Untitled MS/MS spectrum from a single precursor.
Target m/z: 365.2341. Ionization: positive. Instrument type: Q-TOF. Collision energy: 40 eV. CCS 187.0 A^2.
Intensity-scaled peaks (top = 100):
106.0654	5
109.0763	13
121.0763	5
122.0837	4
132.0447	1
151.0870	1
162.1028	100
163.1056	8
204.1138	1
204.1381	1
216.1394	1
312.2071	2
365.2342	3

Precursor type [M+H]+; M(neutral) = 365.2341 - 1.0073 = 364.2268 Da.
Even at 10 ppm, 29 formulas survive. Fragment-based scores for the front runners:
C22H28N4O +1.4 ppm, 93%
C19H29FN4O2 -1.7 ppm, 93%
C12H26F2N10O +2.5 ppm, 27%
C15H25FN10 +5.6 ppm, 88%
C19H32N4OS -7.8 ppm, 91%
Tied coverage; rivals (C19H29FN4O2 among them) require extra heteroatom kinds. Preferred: C22H28N4O, +1.4 ppm, RDBE 11.
How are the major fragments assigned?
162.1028 C9H12N3+, loss of C13H17NO
122.0837 C7H10N2+, loss of C15H19N2O
121.0763 C7H9N2+, loss of C15H20N2O
109.0763 C6H9N2+, loss of C16H20N2O
106.0654 C7H8N+, loss of C15H21N3O
ID: Cc1nn(CCC#N)c(C)c1CCC(=O)N1CCCCCc2ccccc21  FORMULA: C22H28N4O
